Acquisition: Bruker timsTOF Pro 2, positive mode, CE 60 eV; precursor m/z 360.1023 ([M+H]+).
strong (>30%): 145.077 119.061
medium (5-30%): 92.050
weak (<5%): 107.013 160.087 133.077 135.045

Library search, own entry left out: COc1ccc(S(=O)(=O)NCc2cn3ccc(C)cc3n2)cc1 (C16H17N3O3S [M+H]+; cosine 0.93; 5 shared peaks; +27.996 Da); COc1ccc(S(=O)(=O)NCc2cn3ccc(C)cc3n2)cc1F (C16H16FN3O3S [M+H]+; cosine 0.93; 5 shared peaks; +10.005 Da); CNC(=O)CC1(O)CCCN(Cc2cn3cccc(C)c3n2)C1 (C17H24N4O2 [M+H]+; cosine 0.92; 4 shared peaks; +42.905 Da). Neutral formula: C17H17N3O4S. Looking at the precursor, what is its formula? C17H18N3O4S+. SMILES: Cc1ccn2cc(CNS(=O)(=O)c3ccc4c(c3)OCCO4)nc2c1.
